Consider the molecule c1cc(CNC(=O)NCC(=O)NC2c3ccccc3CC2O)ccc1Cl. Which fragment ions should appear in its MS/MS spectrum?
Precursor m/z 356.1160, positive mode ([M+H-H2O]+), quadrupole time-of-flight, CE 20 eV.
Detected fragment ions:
moz: [356.117,215.082,189.103,133.065,115.055]
I: [0.15,0.27,1.00,0.08,0.05]
